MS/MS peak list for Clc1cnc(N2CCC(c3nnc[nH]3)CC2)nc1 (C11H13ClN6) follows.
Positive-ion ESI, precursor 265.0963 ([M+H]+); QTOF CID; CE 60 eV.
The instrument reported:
30-100%: [85.9799	107.0481 [C5H5N3+]	108.0559 [C5H6N3+]	112.9904 [C4H2ClN2+]	115.0063 [C4H4ClN2+]	142.0168 [C5H5ClN3+]]
5-30%: [120.0559 [C6H6N3+]	194.0484 [C9H9ClN3+]]
CCS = 158.2
